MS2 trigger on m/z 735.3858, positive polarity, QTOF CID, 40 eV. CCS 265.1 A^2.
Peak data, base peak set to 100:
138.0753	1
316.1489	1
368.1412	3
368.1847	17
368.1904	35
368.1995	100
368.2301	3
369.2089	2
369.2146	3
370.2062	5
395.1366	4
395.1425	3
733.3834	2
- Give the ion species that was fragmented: [2M+H]+
- Theoretical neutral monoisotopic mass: 367.1896
- What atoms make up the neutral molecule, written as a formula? C21H25N3O3
